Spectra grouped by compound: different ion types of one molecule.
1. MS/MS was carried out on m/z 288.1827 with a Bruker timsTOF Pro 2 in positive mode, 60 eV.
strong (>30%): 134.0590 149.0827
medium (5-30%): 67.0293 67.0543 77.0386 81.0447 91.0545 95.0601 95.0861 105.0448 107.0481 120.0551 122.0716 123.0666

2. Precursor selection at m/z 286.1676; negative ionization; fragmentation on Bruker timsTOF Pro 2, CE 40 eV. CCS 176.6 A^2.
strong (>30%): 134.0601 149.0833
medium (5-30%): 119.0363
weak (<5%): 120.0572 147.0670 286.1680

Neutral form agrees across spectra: 287.1754 from 288.1827 as [M+H]+, 287.1749 from 286.1676 as [M-H]-.
FORMULA: C15H21N5O
FRAGMENTS: from the [M-H]- precursor, 149.0833 C7H9N4-; 119.0363 C5H3N4-
SMILES: CCc1nn(C)c2[nH]nc(NC(=O)C3CC4CCC3C4)c12
